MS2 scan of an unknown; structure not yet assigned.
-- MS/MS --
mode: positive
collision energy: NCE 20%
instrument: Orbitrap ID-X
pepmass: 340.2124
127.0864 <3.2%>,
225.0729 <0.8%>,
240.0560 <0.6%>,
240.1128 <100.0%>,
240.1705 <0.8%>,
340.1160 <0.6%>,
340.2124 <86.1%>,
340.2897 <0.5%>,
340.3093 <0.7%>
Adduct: [M+H]+
Formula: C19H25N5O
Smiles: CN1CCN(C(=O)N2CCC(c3ccc4cccnc4n3)CC2)CC1
